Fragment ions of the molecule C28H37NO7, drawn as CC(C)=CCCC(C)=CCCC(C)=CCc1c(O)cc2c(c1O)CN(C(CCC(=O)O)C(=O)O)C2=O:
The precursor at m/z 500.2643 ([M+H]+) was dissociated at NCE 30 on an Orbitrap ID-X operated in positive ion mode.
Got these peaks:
+++ (over 30%): [216.0659 [C12H10NO3+], 262.0711 [C13H12NO5+], 408.2536 [C26H34NO3+]]
++ (5 to 30%): [81.0698 [C6H9+], 95.0855 [C7H11+], 137.1326 [C10H17+], 178.0501 [C9H8NO3+], 244.0607 [C13H10NO4+], 272.1284 [C16H18NO3+], 290.0662 [C14H12NO6+], 318.1339 [C17H20NO5+], 454.2585 [C27H36NO5+]]
